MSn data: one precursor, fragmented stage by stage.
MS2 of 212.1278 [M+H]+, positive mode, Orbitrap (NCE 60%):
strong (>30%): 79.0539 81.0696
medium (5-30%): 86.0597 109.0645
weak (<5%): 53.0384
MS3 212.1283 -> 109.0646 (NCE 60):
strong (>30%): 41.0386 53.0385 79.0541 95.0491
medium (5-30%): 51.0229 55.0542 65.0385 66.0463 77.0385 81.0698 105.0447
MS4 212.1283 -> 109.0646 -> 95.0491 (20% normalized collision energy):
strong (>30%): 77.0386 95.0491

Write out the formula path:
C11H18NO3+ -(C4H9NO2)-> C7H9O+ -(CH2)-> C6H7O+
Give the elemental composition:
C11H17NO3
Structure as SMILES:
O=C(O)C1CCCCC1N1CCCC1=O
